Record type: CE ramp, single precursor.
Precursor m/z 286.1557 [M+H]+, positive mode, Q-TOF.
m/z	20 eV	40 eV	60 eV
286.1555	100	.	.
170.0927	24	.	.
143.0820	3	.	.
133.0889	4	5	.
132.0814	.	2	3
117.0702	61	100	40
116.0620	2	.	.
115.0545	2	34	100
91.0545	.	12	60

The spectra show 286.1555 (C16H20N3O2+) as the strongest signal at low energy, with 115.0545 (C9H7+) taking its place at high energy.
Q: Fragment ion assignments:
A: 170.0927 C7H12N3O2+; 117.0702 C9H9+; 115.0545 C9H7+; 91.0545 C7H7+
Q: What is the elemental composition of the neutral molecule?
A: C16H19N3O2
Q: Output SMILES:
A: c1ccc2c(c1)CC(NC1COCC1Oc1cn[nH]c1)C2
